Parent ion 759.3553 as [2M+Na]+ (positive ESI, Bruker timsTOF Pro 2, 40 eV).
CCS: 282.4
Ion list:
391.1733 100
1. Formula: C18H23F3N4O
2. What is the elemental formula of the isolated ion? C36H46F6N8NaO2+
